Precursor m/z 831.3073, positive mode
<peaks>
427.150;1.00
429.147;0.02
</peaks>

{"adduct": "[2M+Na]+", "formula": "C21H28N2O2S2", "instrument": "Bruker timsTOF Pro 2", "collision_energy": "60 eV", "ccs": "280.2"}
